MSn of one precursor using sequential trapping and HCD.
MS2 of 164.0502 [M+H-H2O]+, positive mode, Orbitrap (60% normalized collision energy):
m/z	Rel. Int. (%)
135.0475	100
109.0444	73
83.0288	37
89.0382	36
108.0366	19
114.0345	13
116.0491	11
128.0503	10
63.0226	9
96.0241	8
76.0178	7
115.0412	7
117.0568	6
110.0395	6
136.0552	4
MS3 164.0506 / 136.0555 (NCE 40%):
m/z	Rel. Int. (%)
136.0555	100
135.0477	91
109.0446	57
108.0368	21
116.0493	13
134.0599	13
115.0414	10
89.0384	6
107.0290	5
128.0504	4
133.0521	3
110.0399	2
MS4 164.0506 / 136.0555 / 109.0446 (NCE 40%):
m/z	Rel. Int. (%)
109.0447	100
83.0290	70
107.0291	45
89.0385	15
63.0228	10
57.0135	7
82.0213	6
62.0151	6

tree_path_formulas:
C9H7FNO+, minus CO gives C8H7FN+, minus CHN gives C7H6F+
Predicted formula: C9H8FNO2. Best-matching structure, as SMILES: O=C(O)C1(c2ccc(F)cn2)CC1.
